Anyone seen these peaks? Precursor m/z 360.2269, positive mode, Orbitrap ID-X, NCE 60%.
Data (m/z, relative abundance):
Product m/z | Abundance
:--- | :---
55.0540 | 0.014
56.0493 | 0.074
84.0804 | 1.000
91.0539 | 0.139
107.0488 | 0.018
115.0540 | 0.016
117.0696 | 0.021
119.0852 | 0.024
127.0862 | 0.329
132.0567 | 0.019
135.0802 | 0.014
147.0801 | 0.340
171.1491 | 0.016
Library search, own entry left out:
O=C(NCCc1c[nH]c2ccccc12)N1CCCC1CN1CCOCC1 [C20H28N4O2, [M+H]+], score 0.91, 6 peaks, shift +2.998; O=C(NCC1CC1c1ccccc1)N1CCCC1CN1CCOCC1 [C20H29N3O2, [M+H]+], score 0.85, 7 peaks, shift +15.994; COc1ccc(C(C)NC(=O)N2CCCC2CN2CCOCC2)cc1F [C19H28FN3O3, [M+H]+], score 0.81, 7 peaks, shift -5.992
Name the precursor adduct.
[M+H]+
Formula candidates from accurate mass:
C13H26FN9O2 (+0.8 ppm), C20H32ClF2N (+1.4 ppm), C20H29N3O3 (-3.5 ppm); 15 CHNOPSFCl formulas within 5 ppm
Determine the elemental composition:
C20H29N3O3
Assign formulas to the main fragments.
147.0801 C10H11O+, 127.0862 C6H11N2O+, 84.0804 C5H10N+
Present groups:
methoxy; tertiary amine; urea; benzene ring; morpholine; pyrrolidine
Canonical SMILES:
COc1cccc2c1CCC2NC(=O)N1CCCC1CN1CCOCC1
